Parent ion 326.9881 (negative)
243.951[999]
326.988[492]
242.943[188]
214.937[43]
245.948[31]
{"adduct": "[M-H]-", "formula": "C12H10Cl2N4OS", "fragments": "243.951 C8H4Cl2N3S-", "rdbe": "9", "smiles": "O=C1NCCC1Sc1n[nH]c(-c2cc(Cl)cc(Cl)c2)n1", "instrument": "Bruker timsTOF Pro 2", "collision_energy": "20 eV", "ccs": "173.7"}
